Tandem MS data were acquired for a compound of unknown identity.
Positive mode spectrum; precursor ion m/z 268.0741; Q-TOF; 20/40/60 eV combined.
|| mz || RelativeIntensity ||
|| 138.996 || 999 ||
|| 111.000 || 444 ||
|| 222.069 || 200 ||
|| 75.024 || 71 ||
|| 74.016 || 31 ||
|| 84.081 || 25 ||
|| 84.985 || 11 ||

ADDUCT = [M+H]+
NEUTRAL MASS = 267.0662
FRAGMENTS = 222.069 C12H13ClNO+; 138.996 C7H4ClO+; 111.000 C6H4Cl+; 75.024 C6H3+; 74.016 C6H2+
FORMULA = C13H14ClNO3
RDBE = 7
GROUPS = carboxylic acid, amide, benzene ring, aryl chloride
SMILES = O=C(NC1(C(=O)O)CCCC1)c1ccccc1Cl
